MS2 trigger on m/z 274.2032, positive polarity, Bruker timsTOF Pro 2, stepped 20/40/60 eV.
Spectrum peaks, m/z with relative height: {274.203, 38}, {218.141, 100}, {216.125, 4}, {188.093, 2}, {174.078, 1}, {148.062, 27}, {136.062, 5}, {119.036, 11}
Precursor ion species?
[M+H]+
Which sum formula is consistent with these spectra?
C15H23N5
Canonical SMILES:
CC1CCN(c2ncnc3c2cnn3C(C)(C)C)CC1
